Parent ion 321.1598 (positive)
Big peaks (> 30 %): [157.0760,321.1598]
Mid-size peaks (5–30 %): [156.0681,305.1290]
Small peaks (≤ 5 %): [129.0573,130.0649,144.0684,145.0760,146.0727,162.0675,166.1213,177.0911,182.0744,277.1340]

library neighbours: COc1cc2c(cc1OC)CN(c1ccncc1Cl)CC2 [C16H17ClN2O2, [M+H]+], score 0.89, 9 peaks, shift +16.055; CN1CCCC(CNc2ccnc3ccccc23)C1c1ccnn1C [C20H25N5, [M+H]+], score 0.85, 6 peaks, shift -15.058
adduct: [M+H]+
candidate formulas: C20H20N2O2 (+0.1 ppm), C14H26Cl2N4 (-2.9 ppm), C17H21FN2O3 (-3.4 ppm); 18 CHNOPSFCl formulas within 5 ppm
formula: C20H20N2O2
fragments: 305.1290 C19H17N2O2+, 157.0760 C10H9N2+, 156.0681 C10H8N2+, 129.0573 C9H7N+
smiles: COc1cc2c(cc1OC)CN(c1ccnc3ccccc13)CC2
instrument: Orbitrap ID-X
collision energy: stepped or merged NCE 20/45/60
